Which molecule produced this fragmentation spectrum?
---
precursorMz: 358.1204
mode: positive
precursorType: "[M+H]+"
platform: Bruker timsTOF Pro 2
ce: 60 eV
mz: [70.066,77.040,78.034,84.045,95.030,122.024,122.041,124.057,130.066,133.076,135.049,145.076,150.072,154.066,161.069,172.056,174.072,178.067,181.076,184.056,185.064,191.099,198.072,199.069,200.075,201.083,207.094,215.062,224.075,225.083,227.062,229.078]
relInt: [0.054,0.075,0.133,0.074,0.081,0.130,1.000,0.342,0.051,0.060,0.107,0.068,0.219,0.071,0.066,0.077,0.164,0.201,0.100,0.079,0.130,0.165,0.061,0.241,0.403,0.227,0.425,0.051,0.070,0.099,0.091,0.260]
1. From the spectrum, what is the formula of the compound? C18H16FN3O4
2. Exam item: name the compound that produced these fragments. 5-{[1-(2-fluorophenyl)-2-oxopyrrolidin-3-yl](methyl)carbamoyl}pyridine-2-carboxylic acid
3. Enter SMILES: CN(C(=O)c1ccc(C(=O)O)nc1)C1CCN(c2ccccc2F)C1=O
